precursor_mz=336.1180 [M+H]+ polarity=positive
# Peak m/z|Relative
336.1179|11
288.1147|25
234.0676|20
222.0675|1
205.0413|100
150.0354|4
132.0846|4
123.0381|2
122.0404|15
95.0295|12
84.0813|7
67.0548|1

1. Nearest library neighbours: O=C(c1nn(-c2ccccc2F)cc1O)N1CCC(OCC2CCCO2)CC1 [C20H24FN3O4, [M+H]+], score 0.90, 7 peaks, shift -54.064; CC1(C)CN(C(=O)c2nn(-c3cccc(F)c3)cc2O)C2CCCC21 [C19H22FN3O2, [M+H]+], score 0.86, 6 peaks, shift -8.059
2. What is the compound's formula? C16H18FN3O2S
3. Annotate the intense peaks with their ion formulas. 288.1147 C15H15FN3O2+; 234.0676 C11H9FN3O2+; 205.0413 C10H6FN2O2+; 132.0846 C6H14NS+; 95.0295 C6H4F+; 84.0813 C5H10N+
4. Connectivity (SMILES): CSCC1CCCN1C(=O)c1nn(-c2cccc(F)c2)cc1O
5. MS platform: Bruker timsTOF Pro 2
6. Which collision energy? stepped 20/40/60 eV
7. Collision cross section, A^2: 178.4
